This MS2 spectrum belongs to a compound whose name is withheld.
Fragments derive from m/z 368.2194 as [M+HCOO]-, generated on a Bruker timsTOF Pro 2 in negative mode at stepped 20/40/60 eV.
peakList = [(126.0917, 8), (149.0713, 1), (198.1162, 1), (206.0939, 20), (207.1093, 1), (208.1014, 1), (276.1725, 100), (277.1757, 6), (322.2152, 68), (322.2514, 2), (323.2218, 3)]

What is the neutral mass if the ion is [M+HCOO]-? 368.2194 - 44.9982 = 323.2212 Da.
Accurate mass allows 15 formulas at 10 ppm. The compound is C17H29N3O3 (+0.9 ppm, 5 rings plus double bonds).
MS2 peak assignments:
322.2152 C17H28N3O3-, loss of formic acid from the adduct (CH2O2)
276.1725 C15H22N3O2-, loss of C3H8O3
206.0939 C10H12N3O2-, loss of C8H18O3
126.0917 C7H12NO-, loss of C11H18N2O4
ID: CC1(C)C(OCC)CC1(O)CNC(=O)Cc1c(C)nn(C)c1C  FORMULA: C17H29N3O3
